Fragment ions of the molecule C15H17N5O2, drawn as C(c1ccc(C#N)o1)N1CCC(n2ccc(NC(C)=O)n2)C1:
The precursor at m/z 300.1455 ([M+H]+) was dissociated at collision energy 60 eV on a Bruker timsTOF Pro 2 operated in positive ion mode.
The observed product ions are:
s, > 30 %:
78.0339 106.0291
m, 5–30 %:
68.0497 79.0180 84.0556 108.0558
w, ≤ 5 %:
70.0651
Collision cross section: 166.9
